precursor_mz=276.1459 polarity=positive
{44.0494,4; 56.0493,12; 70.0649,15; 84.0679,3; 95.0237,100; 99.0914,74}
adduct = [M+H]+
candidate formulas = C13H17N5O2 (+1.4 ppm), C8H20F3N5S (-1.9 ppm), C10H18FN5O3 (-2.7 ppm), C13H25NOS2 (+3.2 ppm), C11H22N3O3P (-4.6 ppm); 7 CHNOPSFCl formulas within 5 ppm
formula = C13H17N5O2
fragments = 99.0914 C5H11N2+, 95.0237 C4H3N2O+, 70.0649 C4H8N+, 56.0493 C3H6N+, 44.0494 C2H6N+
smiles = Cc1cc(CN2CCN(C(=O)c3cn[nH]c3)CC2)no1
instrument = Orbitrap ID-X
collision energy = NCE 60%
